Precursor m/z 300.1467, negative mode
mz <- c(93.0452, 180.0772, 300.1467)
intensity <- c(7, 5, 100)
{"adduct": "[M-H]-", "neutral_mass": "301.1539", "candidate_formulas": "C15H19N5O2 (+0.3 ppm), C15H27NOS2 (+1.9 ppm), C9H25Cl2N7 (-2.9 ppm), C12H20FN5O3 (-3.5 ppm); 11 CHNOPSFCl formulas within 5 ppm", "formula": "C15H19N5O2", "groups": "methoxy; pyridine; piperazine; pyrimidine", "smiles": "COCc1cc(=O)nc(N2CCN(c3ccccn3)CC2)[nH]1", "instrument": "Orbitrap ID-X", "collision_energy": "20% (normalized)"}
